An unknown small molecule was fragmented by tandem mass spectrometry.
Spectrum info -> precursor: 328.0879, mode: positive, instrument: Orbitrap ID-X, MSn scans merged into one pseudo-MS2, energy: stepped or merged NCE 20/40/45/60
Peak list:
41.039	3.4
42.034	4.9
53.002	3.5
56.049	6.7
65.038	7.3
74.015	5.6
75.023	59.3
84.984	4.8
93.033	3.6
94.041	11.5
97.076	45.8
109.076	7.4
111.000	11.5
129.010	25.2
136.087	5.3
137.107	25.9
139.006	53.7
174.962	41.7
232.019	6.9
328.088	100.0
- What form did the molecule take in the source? [M+H]+
- neutral_monoisotopic_mass: 327.0808
- Determine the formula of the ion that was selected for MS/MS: C14H19ClN3O2S+
- The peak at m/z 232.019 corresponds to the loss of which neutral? C5H8N2
- What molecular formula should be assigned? C14H18ClN3O2S
- Which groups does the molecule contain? sulfonamide; benzene ring; pyrazole; aryl chloride
- Assigned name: 4-chloro-N-[2-(3,5-dimethyl-1H-pyrazol-1-yl)-1-methylethyl]benzenesulfonamide
- Structure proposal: Cc1cc(C)n(CC(C)NS(=O)(=O)c2ccc(Cl)cc2)n1
